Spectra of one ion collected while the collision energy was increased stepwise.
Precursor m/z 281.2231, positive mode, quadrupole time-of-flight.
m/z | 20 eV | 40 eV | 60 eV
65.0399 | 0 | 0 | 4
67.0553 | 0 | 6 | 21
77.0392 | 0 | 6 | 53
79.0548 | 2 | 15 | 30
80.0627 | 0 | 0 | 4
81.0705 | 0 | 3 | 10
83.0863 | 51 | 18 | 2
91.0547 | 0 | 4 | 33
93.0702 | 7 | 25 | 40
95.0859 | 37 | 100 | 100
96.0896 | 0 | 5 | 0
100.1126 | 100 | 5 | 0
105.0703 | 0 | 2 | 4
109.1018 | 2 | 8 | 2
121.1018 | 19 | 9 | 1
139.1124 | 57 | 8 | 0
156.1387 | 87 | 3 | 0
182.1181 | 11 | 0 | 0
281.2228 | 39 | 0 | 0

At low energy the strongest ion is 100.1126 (C6H14N+), but at high energy 95.0859 (C7H11+) outgrows it.
Adduct	[M+H]+
Fragments	182.1181 C10H16NO2+, 156.1387 C9H18NO+, 139.1124 C9H15O+, 121.1018 C9H13+, 100.1126 C6H14N+, 95.0859 C7H11+, 93.0702 C7H9+, 91.0547 C7H7+
Formula	C16H28N2O2
Smiles	CC(C)=CCCNC(=O)NC1CCCC12CCOCC2
Name	3-(4-methylpent-3-en-1-yl)-1-{8-oxaspiro[4.5]decan-1-yl}urea
